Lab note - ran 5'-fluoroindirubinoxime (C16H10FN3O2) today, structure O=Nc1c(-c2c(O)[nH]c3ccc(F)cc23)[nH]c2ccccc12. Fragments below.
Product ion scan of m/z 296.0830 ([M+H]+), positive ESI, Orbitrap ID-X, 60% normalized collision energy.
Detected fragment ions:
- above 30% of base peak: 150.0351,259.0743,278.0729
- 5-30%: 162.0352,223.0670,231.0796,251.0856,260.0822
